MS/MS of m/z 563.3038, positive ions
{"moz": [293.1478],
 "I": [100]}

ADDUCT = [2M+Na]+
FORMULA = C13H22N2O4
RDBE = 4
INSTRUMENT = Bruker timsTOF Pro 2
COLLISION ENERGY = 40 eV
CCS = 219.5
